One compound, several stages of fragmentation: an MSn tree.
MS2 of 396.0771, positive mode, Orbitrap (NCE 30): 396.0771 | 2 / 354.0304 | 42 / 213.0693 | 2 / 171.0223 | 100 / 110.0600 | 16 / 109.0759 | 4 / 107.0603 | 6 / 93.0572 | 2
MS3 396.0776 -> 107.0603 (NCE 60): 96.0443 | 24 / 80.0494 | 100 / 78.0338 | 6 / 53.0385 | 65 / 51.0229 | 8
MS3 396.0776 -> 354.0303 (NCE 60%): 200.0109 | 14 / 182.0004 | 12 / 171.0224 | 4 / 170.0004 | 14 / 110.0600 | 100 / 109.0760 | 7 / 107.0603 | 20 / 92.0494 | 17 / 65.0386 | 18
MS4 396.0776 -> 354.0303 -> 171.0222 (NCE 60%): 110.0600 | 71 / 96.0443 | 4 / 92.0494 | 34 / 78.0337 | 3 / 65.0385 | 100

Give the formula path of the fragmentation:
C17H19ClN3O4S+ -(C11H12ClNO4S)-> C6H7N2+
C17H19ClN3O4S+ -(C3H6)-> C14H13ClN3O4S+ -(C8H6ClNO2)-> C6H7N2O2S+
Precursor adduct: [M+H]+
Which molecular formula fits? C17H18ClN3O4S
Structural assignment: CC(C)N(Cc1ccccn1)S(=O)(=O)c1cc2c(cc1Cl)NC(=O)CO2
